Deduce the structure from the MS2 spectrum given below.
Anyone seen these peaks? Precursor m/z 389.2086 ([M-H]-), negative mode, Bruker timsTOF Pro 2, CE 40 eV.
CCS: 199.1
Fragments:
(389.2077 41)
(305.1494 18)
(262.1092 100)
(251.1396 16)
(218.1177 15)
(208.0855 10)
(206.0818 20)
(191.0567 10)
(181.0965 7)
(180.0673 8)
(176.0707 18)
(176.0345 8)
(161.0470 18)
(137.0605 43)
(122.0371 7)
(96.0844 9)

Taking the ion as [M-H]-, the neutral mass is 389.2086 + 1.0073 = 390.2159 Da.
Tolerance 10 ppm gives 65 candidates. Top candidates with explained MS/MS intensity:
C12H32F2N8S2 -0.2 ppm, 86%
C14H30N8O3S -0.7 ppm, 86%
C21H30N2O5 +1.0 ppm, 97%
C19H32F2N2O2S +1.6 ppm, 97%
Coverage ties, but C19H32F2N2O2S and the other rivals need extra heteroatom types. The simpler C21H30N2O5 is right (+1.0 ppm; RDBE 8).
Observed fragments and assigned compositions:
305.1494 C16H21N2O4-, loss of C5H8O
262.1092 C14H16NO4-, loss of C7H13NO
251.1396 C13H19N2O3-, loss of C8H10O2
218.1177 C13H16NO2-, loss of C8H13NO3
208.0855 C10H12N2O3-, loss of C11H17O2
206.0818 C11H12NO3-, loss of C10H17NO2
191.0567 C10H9NO3-, loss of C11H20NO2
176.0707 C10H10NO2-, loss of C11H19NO3
137.0605 C8H9O2-, loss of C13H20N2O3
With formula C21H30N2O5, the structure that explains the spectrum is COc1cc(OC)cc(C(=O)NC(C(=O)NC2CC3OCCCC23)C(C)C)c1.
